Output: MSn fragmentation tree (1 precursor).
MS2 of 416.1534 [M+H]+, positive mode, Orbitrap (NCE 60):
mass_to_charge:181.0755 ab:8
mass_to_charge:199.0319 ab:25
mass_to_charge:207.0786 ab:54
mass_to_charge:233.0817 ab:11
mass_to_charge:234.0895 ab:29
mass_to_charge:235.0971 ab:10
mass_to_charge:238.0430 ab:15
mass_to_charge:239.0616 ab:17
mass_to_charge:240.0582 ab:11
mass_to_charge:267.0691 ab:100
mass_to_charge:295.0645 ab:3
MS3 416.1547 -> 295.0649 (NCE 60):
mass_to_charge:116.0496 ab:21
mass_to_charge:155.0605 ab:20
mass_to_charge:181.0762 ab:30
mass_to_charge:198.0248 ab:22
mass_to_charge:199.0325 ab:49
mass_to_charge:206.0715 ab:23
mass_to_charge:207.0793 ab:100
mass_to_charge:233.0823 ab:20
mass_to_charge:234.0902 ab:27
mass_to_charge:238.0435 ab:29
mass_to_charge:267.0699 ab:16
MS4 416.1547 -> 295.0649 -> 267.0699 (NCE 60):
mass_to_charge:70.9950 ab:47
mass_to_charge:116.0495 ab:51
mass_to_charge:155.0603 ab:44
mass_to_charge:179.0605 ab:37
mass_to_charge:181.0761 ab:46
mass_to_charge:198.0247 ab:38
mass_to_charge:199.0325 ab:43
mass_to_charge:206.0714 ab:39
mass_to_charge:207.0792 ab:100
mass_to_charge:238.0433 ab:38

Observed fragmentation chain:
C23H22N5OS+ -(C8H11N)-> C15H11N4OS+ -(CO)-> C14H11N4S+
formula: C23H21N5OS
smiles: Cc1ccc(NC(=O)CSc2ccc(-c3ccc(-n4cccn4)cc3)nn2)c(C)c1
